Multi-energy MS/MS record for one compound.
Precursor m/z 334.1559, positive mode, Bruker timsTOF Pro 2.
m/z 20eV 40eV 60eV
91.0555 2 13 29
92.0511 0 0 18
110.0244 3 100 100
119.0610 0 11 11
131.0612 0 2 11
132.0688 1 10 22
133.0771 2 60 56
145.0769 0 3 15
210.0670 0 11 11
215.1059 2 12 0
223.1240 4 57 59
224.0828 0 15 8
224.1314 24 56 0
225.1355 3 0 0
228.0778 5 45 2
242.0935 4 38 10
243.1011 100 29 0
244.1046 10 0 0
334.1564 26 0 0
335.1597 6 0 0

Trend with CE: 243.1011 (C13H13N3O2+) dominant early, 110.0244 (C5H4NO2+) dominant late.
1. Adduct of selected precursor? [M+H]+
2. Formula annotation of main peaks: 243.1011 C13H13N3O2+; 242.0935 C13H12N3O2+; 228.0778 C12H10N3O2+; 224.1314 C15H16N2+; 224.0828 C13H10N3O+; 223.1240 C15H15N2+; 210.0670 C12H8N3O+; 145.0769 C9H9N2+
3. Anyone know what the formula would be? C20H19N3O2
4. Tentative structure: Cc1ocnc1C(=O)N1CCN(Cc2ccccc2)c2ccccc21
